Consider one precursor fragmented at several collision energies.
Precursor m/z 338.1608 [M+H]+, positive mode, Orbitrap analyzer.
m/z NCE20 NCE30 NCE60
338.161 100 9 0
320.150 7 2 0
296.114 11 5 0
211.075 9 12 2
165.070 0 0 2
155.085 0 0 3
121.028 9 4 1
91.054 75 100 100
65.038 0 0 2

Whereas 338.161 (C18H20N5O2+) is the most intense fragment under gentle conditions, 91.054 (C7H7+) prevails under harsh ones.
formula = C18H19N5O2
smiles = c1(OCc2ccccc2)cccc(C(=O)Nc2nnn(CCC)n2)c1
